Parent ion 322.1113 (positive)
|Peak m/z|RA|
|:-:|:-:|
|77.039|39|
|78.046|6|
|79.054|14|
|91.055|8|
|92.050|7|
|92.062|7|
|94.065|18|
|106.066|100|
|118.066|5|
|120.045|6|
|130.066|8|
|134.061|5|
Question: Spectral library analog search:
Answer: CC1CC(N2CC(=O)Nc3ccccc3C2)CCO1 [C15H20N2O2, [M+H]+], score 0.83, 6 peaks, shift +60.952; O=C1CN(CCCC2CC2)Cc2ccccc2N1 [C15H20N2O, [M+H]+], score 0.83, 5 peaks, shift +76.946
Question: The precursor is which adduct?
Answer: [M+H-NH3]+
Question: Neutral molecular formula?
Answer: C16H22N2O4S
Question: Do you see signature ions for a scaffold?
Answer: 77.039 = phenyl
Question: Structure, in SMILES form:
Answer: NC(=O)CCN(C(=O)CS(=O)(=O)C1CCCC1)c1ccccc1
Question: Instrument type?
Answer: Bruker timsTOF Pro 2
Question: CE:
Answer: 60 eV
Question: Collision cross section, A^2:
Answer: 168.9
